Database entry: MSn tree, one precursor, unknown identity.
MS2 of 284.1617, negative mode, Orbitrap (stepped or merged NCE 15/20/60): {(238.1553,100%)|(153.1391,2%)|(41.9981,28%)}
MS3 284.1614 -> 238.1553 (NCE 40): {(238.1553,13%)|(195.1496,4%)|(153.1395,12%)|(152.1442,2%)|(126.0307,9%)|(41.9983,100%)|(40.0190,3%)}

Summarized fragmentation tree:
C13H22N3O4- -(CH2O2)-> C12H20N3O2-
1. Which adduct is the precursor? [M+HCOO]-
2. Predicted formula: C12H21N3O2
3. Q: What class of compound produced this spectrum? Pyrimidines and pyrimidine derivatives
4. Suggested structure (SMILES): CCCCCCCCNc1cc(=O)[nH]c(=O)[nH]1
